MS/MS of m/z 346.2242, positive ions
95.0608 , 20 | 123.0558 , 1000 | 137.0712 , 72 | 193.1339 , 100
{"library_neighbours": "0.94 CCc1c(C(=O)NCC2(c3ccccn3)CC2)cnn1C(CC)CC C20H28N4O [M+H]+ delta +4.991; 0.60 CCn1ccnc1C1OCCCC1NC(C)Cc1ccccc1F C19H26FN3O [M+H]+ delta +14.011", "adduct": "[M+H]+", "candidate_formulas": "C9H29FN9O2P (+1.0 ppm), C18H27N5O2 (+1.3 ppm), C10H28FN7O5 (+9.6 ppm), C15H28F5N3 (-9.9 ppm); 19 CHNOPSFCl formulas within 10 ppm", "formula": "C18H27N5O2", "fragments": "193.1339 C11H17N2O+; 137.0712 C7H9N2O+; 123.0558 C6H7N2O+", "groups": "amide, pyrazole", "name": "5-ethyl-1-(pentan-3-yl)-N-({5H,6H,7H-pyrazolo[3,2-b][1,3]oxazin-2-yl}methyl)-1H-pyrazole-4-carboxamide", "smiles": "CCc1c(C(=O)NCc2cc3n(n2)CCCO3)cnn1C(CC)CC", "instrument": "Bruker timsTOF Pro 2", "collision_energy": "40 eV", "ccs": "190.6"}
